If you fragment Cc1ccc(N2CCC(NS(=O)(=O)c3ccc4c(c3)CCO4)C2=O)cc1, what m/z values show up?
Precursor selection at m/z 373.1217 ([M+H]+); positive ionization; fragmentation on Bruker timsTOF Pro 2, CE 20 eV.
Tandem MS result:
{"MZ": [119.0498,135.0449,167.0168,183.0118,189.1031,302.0854,355.1117,373.1224],
 "intensity": [9.3,7.1,85.3,100.0,5.0,11.9,5.5,81.6],
 "ion": ["C8H7O+","","C8H7O2S+","C8H7O3S+","C11H13N2O+","C16H16NO3S+","C19H19N2O3S+","C19H21N2O4S+"]}
